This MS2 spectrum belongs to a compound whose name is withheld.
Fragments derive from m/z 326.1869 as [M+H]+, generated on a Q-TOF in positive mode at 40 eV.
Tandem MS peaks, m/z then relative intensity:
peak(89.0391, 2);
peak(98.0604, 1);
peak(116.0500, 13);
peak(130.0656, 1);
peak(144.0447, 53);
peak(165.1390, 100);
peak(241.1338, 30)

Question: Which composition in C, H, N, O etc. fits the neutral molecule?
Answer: C19H23N3O2
Question: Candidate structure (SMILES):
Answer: N#CCc1ccc(C(=O)N2CCCCC2CN2CCCC2=O)cc1
